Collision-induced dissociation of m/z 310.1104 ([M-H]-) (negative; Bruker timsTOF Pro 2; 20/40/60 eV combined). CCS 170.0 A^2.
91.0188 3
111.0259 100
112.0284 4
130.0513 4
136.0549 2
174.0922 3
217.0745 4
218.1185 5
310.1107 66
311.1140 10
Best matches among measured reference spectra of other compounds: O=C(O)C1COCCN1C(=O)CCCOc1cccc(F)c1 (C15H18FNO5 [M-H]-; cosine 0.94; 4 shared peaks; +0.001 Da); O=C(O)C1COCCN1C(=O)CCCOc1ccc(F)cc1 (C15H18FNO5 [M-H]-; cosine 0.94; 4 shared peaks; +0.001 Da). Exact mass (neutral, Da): 311.1169. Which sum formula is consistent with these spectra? C15H18FNO5. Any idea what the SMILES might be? O=C(C(CC)Oc1ccccc1F)N1CCOC(C(=O)O)C1. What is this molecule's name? 4-[2-(2-fluorophenoxy)butanoyl]morpholine-2-carboxylic acid.
